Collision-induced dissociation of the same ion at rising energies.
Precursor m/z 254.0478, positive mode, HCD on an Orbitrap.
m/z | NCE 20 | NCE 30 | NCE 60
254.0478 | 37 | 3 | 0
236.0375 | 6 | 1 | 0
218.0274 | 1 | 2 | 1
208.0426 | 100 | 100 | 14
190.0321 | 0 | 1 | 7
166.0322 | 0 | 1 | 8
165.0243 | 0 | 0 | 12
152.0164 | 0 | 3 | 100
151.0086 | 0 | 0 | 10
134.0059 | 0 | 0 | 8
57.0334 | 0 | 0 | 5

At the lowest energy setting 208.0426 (C10H10NO2S+) is the base peak; at the highest, 152.0164 (C7H6NOS+) is.
What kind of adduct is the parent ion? [M+H]+
Fragment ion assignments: 208.0426 C10H10NO2S+; 165.0243 C8H7NOS+; 152.0164 C7H6NOS+; 151.0086 C7H5NOS+
Give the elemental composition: C11H11NO4S
Structural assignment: CC(O)(Cn1ccc2sccc2c1=O)C(=O)O
